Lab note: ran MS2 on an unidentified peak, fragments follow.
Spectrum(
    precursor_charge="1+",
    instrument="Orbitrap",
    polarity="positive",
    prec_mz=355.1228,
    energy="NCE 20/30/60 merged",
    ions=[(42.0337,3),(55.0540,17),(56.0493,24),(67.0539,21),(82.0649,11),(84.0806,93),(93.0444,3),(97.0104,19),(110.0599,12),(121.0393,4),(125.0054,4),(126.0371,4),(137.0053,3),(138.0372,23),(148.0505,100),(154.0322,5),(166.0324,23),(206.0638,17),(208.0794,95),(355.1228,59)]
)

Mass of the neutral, [M+H]+ basis: 355.1228 - 1.0073 = 354.1155 Da
Of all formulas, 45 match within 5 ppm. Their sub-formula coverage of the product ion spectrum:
C9H20FN8O2PS +1.0 ppm, 100%
C18H18N4O2S +1.3 ppm, 100%
C15H19FN4O3S -1.9 ppm, 100%
Parsimony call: C18H18N4O2S (+1.3 ppm, RDBE 12) beats C15H19FN4O3S, which covers the fragments equally but needs more heteroatom kinds.
Can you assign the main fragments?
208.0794 C11H14NOS+, loss of C7H5N3O
166.0324 C8H8NOS+, loss of C10H11N3O
148.0505 C7H6N3O+, loss of C11H13NOS
84.0806 C5H10N+, loss of C13H9N3O2S; tetrahydropyridinium (piperidine type)
56.0493 C3H6N+, loss of C15H13N3O2S
Note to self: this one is O=C(Cc1cccs1)N1CCC(n2cnc3ncccc3c2=O)CC1, C18H18N4O2S.
